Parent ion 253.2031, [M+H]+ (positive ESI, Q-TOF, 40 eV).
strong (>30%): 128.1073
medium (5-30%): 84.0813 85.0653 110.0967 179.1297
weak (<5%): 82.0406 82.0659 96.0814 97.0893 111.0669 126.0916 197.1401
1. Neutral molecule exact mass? 252.1950
2. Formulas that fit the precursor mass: C10H25FN4O2 (-1.3 ppm), C13H24N4O (+3.2 ppm)
3. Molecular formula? C13H24N4O
4. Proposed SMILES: CC(O)C1CCN(Cc2ncnn2C(C)(C)C)C1
5. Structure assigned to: 1-{1-[(1-tert-butyl-1H-1,2,4-triazol-5-yl)methyl]pyrrolidin-3-yl}ethan-1-ol
